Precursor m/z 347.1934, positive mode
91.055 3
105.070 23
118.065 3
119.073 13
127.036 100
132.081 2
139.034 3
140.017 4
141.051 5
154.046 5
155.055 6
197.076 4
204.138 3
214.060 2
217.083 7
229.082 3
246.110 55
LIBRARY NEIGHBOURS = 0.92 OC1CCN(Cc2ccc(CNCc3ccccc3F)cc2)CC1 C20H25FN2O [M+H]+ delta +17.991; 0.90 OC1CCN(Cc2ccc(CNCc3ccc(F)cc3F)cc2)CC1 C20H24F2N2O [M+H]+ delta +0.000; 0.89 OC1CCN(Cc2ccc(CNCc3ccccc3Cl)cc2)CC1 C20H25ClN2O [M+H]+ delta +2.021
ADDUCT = [M+H]+
FORMULA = C20H24F2N2O
FRAGMENTS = 246.110 C15H14F2N+; 217.083 C14H11F2+; 155.055 C8H7F2N+; 154.046 C8H6F2N+; 141.051 C8H7F2+; 127.036 C7H5F2+; 119.073 C8H9N+; 105.070 C8H9+
GROUPS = alcohol, secondary amine, tertiary amine, benzene ring, piperidine, aryl fluoride
SMILES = OC1CCN(Cc2ccc(CNCc3cc(F)ccc3F)cc2)CC1
NAME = 1-{[4-({[(2,5-difluorophenyl)methyl]amino}methyl)phenyl]methyl}piperidin-4-ol
INSTRUMENT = Bruker timsTOF Pro 2
COLLISION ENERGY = 40 eV
CCS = 178.8
